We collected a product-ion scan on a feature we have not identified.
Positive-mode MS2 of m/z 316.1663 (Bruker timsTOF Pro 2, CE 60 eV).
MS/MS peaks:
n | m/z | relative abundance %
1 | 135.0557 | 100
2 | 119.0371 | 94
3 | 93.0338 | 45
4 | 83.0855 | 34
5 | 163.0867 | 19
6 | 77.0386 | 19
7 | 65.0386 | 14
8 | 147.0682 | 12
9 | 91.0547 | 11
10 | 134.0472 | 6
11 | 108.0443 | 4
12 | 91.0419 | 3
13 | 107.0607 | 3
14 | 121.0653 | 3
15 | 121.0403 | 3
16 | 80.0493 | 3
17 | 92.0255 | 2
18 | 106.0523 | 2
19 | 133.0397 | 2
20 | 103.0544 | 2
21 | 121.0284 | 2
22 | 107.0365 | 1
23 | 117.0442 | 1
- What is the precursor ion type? [M+H]+
- Monoisotopic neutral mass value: 315.1583
- What's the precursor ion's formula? C17H22N3O3+
- Label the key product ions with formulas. 163.0867 C9H11N2O+; 135.0557 C7H7N2O+; 93.0338 C6H5O+; 83.0855 C6H11+; 77.0386 C6H5+
- Give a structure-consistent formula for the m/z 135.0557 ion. C7H7N2O+
- For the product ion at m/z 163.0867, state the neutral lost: C8H11NO2
- Motif-indicating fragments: 77.0386 = phenyl
- Deduce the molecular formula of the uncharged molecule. C17H21N3O3
- Note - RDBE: 9
- Which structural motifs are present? amide; benzene ring
- Write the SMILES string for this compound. CCOc1ccc(-c2nnc(NC(=O)C3CCCCC3)o2)cc1
